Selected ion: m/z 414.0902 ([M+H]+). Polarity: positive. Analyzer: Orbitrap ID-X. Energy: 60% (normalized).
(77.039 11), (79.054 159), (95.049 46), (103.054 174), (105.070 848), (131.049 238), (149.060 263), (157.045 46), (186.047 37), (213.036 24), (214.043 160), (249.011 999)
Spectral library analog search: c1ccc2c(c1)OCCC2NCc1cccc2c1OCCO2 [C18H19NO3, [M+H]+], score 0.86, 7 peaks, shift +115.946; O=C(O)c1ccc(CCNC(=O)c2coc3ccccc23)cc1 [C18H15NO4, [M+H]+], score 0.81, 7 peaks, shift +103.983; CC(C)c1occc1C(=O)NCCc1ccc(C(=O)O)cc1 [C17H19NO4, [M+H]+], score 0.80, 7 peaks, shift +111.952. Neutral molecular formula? C22H17ClFNO4. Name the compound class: Benzoic acids and derivatives. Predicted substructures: carboxylic acid; amide; benzene ring; aryl fluoride; aryl chloride. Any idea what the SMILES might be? CC(NC(=O)c1cc(Cl)ccc1Oc1ccc(F)cc1)c1ccc(C(=O)O)cc1.
